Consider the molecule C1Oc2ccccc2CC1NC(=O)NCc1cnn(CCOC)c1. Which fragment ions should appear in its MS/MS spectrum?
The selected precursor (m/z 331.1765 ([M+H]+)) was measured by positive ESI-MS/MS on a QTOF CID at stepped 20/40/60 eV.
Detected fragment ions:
strong (>30%): 127.087 139.087
medium (5-30%): 81.045 95.061 182.093 331.177
weak (<5%): 107.061 133.065 150.067
